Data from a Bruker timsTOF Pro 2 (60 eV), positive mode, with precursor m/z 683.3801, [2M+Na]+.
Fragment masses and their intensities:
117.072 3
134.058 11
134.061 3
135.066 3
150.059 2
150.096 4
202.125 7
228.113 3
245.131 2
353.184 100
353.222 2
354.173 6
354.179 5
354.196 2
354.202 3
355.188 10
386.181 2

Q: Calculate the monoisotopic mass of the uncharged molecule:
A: 330.1943
Q: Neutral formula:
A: C19H26N2O3
Q: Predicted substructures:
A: carboxylic acid; urea; benzene ring; piperidine
Q: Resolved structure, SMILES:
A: C1CC(C(=O)O)CCN1C(=O)N1CCC(Cc2ccccc2)CC1
